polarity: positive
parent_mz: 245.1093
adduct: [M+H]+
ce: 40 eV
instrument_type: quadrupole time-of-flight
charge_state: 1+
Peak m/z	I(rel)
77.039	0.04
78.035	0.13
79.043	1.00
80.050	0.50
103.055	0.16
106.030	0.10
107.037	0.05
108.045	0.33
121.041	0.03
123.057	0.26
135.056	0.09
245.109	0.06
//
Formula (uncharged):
C14H13FN2O
Structure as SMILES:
O=C(NCCc1cccc(F)c1)c1cccnc1
